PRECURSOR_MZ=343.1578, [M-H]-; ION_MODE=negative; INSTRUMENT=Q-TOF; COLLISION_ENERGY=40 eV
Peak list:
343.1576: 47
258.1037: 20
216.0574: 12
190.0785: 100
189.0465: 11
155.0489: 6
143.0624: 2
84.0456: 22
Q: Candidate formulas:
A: C18H21FN4O2 (+0.6 ppm), C15H22F2N4O3 (-2.7 ppm), C10H28N6O3S2 (-3.9 ppm), C15H25FN4O2S (-9.1 ppm); 53 CHNOPSFCl formulas within 10 ppm
Q: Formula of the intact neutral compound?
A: C18H21FN4O2
Q: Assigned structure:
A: C1CC(=O)N(C(CC)C(=O)Nc2ccc(-n3cc(C)cn3)c(F)c2)C1
